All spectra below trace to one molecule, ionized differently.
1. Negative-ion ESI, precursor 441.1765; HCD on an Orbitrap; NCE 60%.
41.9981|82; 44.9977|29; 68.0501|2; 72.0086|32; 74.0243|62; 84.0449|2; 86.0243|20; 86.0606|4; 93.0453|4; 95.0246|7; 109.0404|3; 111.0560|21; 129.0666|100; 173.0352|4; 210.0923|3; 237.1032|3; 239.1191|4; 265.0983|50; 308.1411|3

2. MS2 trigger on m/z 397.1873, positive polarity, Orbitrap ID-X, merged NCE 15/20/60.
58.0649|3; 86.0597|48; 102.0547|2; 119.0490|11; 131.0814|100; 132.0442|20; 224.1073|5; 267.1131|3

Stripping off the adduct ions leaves 396.1783 from 441.1765 as [M+HCOO]-; 396.1800 from 397.1873 as [M+H]+.
1. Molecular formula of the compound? C21H24N4O4
2. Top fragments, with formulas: from the [M+H]+ precursor, 224.1073 C15H14NO+, 132.0442 C8H6NO+, 131.0814 C5H11N2O2+, 119.0490 C8H7O+, 86.0597 C4H8NO+
3. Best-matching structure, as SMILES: Cc1ccc(C(=O)Nc2cccc(CNC(=O)N3CCOC(C(N)=O)C3)c2)cc1
